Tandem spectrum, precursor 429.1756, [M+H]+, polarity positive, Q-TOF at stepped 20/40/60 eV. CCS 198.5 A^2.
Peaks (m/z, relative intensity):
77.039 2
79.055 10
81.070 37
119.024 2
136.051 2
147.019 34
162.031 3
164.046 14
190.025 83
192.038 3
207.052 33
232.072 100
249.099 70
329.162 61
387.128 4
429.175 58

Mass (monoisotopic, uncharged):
428.1671
Fragment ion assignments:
249.099 C11H13N4O3+, 232.072 C11H10N3O3+, 164.046 C7H6N3O2+, 147.019 C7H3N2O2+, 81.070 C6H9+
Which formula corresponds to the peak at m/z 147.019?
C7H3N2O2+
What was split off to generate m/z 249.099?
C8H11F3O
Which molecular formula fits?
C19H23F3N4O4
Best-matching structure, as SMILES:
C(F)(F)(F)COC1CCCC(NC(=O)c2cnc3c(c2)c(=O)[nH]c(=O)n3CCC)C1
